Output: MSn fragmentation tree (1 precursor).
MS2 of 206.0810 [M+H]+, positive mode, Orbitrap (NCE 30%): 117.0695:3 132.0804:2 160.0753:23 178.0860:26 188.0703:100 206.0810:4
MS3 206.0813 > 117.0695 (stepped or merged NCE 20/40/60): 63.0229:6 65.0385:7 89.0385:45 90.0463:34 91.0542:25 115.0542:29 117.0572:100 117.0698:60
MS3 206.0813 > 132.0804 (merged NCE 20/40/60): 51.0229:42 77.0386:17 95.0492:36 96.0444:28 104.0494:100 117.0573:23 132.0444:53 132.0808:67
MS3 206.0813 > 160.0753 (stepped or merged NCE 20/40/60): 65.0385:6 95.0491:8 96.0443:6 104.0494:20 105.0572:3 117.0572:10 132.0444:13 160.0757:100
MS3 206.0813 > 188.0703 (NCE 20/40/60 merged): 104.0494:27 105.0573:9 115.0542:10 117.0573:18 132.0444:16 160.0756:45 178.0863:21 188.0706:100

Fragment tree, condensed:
C11H12NO3+ -(C2H3NO3)-> C9H9+
C11H12NO3+ -(C2H2O3)-> C9H10N+
C11H12NO3+ -(CH2O2)-> C10H10NO+
C11H12NO3+ -(H2O)-> C11H10NO2+
What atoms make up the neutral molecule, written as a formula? C11H11NO3
Structure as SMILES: O=C(O)c1cccc(N2CCCC2=O)c1
Record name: 3-(2-oxopyrrolidin-1-yl)benzoic acid
